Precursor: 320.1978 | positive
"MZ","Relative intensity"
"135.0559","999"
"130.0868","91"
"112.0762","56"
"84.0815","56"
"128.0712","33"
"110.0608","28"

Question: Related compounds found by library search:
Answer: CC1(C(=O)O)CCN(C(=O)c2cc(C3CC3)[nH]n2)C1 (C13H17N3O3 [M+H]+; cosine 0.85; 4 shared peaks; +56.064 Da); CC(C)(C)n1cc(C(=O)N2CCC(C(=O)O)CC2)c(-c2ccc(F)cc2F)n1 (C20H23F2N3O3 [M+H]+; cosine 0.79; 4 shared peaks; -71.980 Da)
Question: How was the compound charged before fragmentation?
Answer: [M+H]+
Question: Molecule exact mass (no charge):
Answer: 319.1896
Question: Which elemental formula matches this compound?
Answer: C17H25N3O3
Question: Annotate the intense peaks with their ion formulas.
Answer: 135.0559 C7H7N2O+; 130.0868 C6H12NO2+; 128.0712 C6H10NO2+; 112.0762 C6H10NO+; 84.0815 C5H10N+
Question: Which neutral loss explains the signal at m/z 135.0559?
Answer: C10H19NO2
Question: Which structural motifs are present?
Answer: ester; urea; pyridine; piperidine
Question: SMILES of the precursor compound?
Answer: Cc1cnccc1NC(=O)N1CCCC(C(=O)OC(C)(C)C)C1
Question: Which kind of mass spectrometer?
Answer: Bruker timsTOF Pro 2
Question: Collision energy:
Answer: 40 eV
Question: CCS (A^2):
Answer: 179.9
